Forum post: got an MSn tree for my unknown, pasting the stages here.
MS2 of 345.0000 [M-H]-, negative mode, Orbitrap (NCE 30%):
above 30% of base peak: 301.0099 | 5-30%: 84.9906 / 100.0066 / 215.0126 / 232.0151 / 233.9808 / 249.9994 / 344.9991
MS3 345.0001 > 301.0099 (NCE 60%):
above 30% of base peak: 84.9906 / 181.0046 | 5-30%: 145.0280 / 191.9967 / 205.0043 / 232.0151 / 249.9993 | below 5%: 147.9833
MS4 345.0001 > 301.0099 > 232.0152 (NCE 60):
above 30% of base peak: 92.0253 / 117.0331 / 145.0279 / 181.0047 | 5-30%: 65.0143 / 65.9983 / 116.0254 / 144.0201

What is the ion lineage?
C12H5ClF3N4O3- -(CO2)-> C11H5ClF3N4O- -(CF3)-> C10H5ClN4O-
{"formula": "C12H6ClF3N4O3", "class": "Benzimidazoles", "smiles": "Clc1cc2[nH]c(-n3cc(C(=O)O)cn3)nc2cc1OC(F)(F)F"}
